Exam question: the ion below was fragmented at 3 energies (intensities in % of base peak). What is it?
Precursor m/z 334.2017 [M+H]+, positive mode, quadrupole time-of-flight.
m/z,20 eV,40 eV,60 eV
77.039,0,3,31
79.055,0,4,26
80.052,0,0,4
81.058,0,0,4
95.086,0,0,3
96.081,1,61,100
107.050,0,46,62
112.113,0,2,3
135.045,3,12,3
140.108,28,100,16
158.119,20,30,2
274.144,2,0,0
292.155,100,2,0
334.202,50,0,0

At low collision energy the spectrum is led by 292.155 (C16H22NO4+); at high energy, 96.081 (C6H10N+) takes over.
fragments	292.155 C16H22NO4+, 158.119 C8H16NO2+, 140.108 C8H14NO+, 135.045 C8H7O2+, 107.050 C7H7O+, 96.081 C6H10N+, 79.055 C6H7+, 77.039 C6H5+
formula	C19H27NO4
smiles	CC(C)Oc1ccccc1CC(=O)N1CCCC(CCC(=O)O)C1
